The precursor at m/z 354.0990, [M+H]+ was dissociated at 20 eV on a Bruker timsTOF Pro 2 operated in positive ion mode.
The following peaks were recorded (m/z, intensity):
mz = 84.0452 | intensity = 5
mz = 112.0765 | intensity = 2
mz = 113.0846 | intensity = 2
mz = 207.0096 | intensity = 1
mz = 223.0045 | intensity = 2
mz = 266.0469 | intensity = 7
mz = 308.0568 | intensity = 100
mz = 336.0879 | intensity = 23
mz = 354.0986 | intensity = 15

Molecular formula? C14H18F3NO4S
Which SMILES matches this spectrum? C(O)CC1COCCN1S(=O)(=O)c1ccc(C)c(C(F)(F)F)c1
